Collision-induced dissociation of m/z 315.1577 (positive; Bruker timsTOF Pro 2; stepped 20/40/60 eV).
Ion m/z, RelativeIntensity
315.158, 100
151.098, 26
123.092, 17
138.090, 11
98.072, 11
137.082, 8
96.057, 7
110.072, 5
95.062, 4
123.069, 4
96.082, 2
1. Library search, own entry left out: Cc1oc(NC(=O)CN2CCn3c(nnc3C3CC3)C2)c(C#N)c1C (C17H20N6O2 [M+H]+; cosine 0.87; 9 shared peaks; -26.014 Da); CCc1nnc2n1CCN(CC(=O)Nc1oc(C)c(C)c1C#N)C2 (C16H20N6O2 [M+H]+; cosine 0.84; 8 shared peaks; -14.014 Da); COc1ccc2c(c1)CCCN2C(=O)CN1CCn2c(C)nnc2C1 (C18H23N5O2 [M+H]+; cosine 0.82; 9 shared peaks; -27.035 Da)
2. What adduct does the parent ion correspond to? [M+H]+
3. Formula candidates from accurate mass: C15H18N6O2 (+4.1 ppm), C11H24ClFN4O3 (-5.3 ppm), C12H24F2N2O3S (+9.1 ppm); 36 CHNOPSFCl formulas within 10 ppm
4. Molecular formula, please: C15H18N6O2
5. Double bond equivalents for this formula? 10
6. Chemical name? N-(3-cyano-4,5-dimethylfuran-2-yl)-2-{3-methyl-5H,6H,7H,8H-[1,2,4]triazolo[4,3-a]pyrazin-7-yl}acetamide
7. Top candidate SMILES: Cc1oc(NC(=O)CN2CCn3c(C)nnc3C2)c(C#N)c1C
